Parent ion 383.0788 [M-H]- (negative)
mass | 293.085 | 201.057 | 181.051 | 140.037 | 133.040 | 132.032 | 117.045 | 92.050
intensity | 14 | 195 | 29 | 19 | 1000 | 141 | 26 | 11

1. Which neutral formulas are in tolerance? C21H20O3S2 (+1.8 ppm), C18H13FN4O5 (-2.4 ppm), C8H17ClF4N8OS (-2.6 ppm), C20H17ClN2O4 (-4.2 ppm); 93 CHNOPSFCl formulas within 5 ppm
2. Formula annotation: C18H13FN4O5
3. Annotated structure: O=C(O)c1ccc(Nc2nc(Nc3ccc(O)c(C(=O)O)c3)ncc2F)cc1
4. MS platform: Orbitrap ID-X
5. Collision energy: NCE 60%
